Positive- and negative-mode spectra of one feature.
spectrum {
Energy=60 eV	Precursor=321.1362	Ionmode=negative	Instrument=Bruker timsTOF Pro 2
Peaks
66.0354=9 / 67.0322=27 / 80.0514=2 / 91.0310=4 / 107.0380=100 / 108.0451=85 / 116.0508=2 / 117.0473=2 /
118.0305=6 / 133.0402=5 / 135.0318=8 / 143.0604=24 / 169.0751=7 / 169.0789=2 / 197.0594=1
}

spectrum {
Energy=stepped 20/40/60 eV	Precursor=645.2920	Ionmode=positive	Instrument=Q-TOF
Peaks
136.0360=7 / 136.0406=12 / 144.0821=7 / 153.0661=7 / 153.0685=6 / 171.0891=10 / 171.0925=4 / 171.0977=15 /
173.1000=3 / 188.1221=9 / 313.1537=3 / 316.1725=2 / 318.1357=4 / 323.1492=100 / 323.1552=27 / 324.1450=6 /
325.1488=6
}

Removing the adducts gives 322.1435 from 321.1362 as [M-H]-, 322.1424 from 645.2920 as [2M+H]+.
1. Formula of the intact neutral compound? C18H18N4O2
2. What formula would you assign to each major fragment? from the [2M+H]+ precursor, 323.1492 C18H19N4O2+, 171.0925 C11H11N2+, 153.0661 C7H9N2O2+, 136.0406 C7H6NO2+
3. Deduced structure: Cc1ccc(C(=O)NC(C)c2cccc(-n3ccnc3)c2)c(=O)[nH]1
